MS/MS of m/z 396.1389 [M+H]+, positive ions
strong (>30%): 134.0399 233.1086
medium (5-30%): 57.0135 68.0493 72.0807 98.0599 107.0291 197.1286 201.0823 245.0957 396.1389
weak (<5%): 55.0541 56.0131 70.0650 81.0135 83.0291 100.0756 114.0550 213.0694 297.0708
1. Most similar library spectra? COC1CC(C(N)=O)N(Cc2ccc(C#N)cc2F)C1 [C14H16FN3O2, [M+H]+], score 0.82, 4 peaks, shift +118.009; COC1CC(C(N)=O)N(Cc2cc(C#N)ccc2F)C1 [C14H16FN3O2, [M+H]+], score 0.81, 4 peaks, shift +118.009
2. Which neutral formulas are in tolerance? C18H22FN3O4S (+0.3 ppm), C17H20F2N5O2P (-1.6 ppm), C12H28Cl2FN5O2S (-2.2 ppm); 68 CHNOPSFCl formulas within 5 ppm
3. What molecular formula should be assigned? C18H22FN3O4S
4. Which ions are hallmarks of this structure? 70.0650 = pyrrolinium (proline/pyrrolidine immonium)
5. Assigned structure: COC1CC(C(=O)N2CCCC2)N(S(=O)(=O)Cc2cc(C#N)ccc2F)C1
6. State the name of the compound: 4-fluoro-3-({[(2S,4S)-4-methoxy-2-(pyrrolidine-1-carbonyl)pyrrolidin-1-yl]sulfonyl}methyl)benzonitrile
7. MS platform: Orbitrap ID-X, MSn scans merged into one pseudo-MS2
8. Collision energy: stepped or merged NCE 20/30/40/60
